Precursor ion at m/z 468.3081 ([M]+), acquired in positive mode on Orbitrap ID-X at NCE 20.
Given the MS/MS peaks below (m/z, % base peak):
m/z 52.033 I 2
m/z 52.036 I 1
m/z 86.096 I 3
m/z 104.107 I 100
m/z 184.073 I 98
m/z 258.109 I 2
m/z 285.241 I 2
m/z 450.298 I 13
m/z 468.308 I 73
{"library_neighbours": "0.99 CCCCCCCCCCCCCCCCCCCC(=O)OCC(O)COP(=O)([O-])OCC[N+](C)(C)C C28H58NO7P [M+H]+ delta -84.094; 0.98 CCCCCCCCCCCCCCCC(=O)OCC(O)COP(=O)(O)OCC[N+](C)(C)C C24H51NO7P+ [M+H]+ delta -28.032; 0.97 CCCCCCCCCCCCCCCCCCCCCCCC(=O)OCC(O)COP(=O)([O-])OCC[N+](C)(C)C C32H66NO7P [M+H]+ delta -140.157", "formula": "C22H47NO7P+", "class": "Lipids and lipid-like molecules / Glycerophospholipids", "np_class": "Fatty acids; Glycerophospholipids", "smiles": "CCCCCCCCCCCCCC(=O)OCC(O)COP(=O)(O)OCC[N+](C)(C)C", "name": "1-Myristoyl-sn-glycero-3-phosphocholine", "reported_from": "Homo sapiens"}
